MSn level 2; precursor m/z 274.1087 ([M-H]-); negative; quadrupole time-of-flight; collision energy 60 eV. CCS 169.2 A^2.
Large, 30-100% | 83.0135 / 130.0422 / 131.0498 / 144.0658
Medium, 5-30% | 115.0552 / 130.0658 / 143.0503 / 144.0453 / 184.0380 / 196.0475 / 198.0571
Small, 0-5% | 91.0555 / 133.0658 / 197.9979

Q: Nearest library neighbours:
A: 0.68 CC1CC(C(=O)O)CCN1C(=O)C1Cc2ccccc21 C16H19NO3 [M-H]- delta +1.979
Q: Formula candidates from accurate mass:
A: C15H17NO4 (+0.8 ppm), C13H19F2NOS (+1.6 ppm), C8H17N7O2S (-1.7 ppm), C12H18FNO5 (-3.4 ppm); 18 CHNOPSFCl formulas within 10 ppm
Q: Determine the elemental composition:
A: C15H17NO4
Q: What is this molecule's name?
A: 2-(4-{bicyclo[4.2.0]octa-1,3,5-triene-7-carbonyl}morpholin-3-yl)acetic acid
Q: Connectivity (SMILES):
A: O=C(O)CC1COCCN1C(=O)C1Cc2ccccc21
